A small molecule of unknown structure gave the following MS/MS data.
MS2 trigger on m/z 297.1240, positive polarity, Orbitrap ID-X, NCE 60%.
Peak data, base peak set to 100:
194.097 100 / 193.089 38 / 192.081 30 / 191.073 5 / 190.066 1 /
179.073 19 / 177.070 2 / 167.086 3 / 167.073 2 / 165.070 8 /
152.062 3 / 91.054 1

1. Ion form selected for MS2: [M+H]+
2. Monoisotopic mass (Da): 296.1161
3. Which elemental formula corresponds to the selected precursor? C17H17N2O3+
4. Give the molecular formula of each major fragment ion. 194.097 C14H12N+; 193.089 C14H11N+; 192.081 C14H10N+; 179.073 C13H9N+; 165.070 C13H9+
5. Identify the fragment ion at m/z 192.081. C14H10N+
6. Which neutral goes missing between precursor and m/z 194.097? C3H5NO3
7. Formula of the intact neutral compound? C17H16N2O3
8. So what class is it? Benzazepines / Dibenzazepines
9. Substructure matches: ester, urea, benzene ring
10. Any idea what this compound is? Eslicarbazepine acetate
11. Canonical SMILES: CC(=O)OC1Cc2ccccc2N(C(N)=O)c2ccccc21
